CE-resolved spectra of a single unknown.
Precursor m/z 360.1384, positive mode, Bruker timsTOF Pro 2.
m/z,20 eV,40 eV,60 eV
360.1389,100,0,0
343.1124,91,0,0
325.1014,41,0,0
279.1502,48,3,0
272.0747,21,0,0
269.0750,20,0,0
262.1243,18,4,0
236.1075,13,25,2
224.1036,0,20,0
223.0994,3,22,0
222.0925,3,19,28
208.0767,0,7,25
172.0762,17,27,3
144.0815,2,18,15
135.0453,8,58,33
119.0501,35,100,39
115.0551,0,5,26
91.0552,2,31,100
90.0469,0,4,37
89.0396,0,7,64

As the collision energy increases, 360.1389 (C18H22N3O3S+) gives way to 91.0552 (C7H7+) as the dominant ion.
Question: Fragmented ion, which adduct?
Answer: [M+H]+
Question: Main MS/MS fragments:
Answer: 343.1124 C18H19N2O3S+, 325.1014 C18H17N2O2S+, 272.0747 C15H14NO2S+, 269.0750 C15H13N2OS+, 223.0994 C15H13NO+, 222.0925 C15H12NO+, 208.0767 C14H10NO+, 119.0501 C8H7O+
Question: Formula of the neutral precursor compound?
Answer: C18H21N3O3S
Question: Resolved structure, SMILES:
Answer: c1(CN)cccc(C(=O)Nc2ccc(C)c(S(=O)(=O)NC3CC3)c2)c1
Question: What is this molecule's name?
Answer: 3-(aminomethyl)-N-[3-(cyclopropylsulfamoyl)-4-methylphenyl]benzamide
